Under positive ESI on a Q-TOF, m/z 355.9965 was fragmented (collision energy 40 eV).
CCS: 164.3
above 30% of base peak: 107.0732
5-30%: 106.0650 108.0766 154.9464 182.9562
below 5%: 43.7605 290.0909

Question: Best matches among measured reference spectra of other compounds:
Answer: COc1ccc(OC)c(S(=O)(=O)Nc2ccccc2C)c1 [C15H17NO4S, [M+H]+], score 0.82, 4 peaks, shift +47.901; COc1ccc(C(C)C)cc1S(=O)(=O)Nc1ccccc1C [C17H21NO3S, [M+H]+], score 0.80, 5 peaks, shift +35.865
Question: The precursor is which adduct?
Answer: [M+H]+
Question: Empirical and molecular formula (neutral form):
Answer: C14H14BrNO3S
Question: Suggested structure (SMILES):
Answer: O(C)c1cc(S(=O)(=O)Nc2ccccc2C)ccc1Br
